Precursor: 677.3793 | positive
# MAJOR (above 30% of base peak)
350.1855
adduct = [2M+Na]+
formula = C19H25N3O2
instrument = Bruker timsTOF Pro 2
collision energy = 60 eV
ccs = 250.4
